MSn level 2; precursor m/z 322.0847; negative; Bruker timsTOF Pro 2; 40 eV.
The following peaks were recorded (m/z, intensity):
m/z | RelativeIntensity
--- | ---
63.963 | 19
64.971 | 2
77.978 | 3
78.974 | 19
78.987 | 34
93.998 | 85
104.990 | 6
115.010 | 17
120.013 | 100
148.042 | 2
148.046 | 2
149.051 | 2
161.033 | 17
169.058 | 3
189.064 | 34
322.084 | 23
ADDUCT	[M-H]-
NEUTRAL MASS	323.0915
PRECURSOR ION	C12H15F3N3O2S-
FRAGMENTS	189.064 C8H8F3N2-, 161.033 C6H4F3N2-, 120.013 C3H6NO2S-, 104.990 C2H3NO2S-, 93.998 CH4NO2S-, 78.987 CH3O2S-, 78.974 HNO2S-, 63.963 O2S-
FORMULA	C12H16F3N3O2S
RDBE	5
GROUPS	aniline nitrogen, sulfonamide, pyridine, piperidine, trifluoromethyl
NAME	N-{1-[5-(trifluoromethyl)pyridin-2-yl]piperidin-4-yl}methanesulfonamide
SMILES	CS(=O)(=O)NC1CCN(c2ccc(C(F)(F)F)cn2)CC1
